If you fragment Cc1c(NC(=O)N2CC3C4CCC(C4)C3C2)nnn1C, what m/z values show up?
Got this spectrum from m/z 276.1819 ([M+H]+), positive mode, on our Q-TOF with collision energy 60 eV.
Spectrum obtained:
139.0619  999; 138.1283  184; 136.1129  37; 121.1016  73; 119.0862  51; 107.0857  51; 93.0701  517; 91.0546  408; 83.0606  263; 82.0291  71; 79.0543  450; 77.0388  590
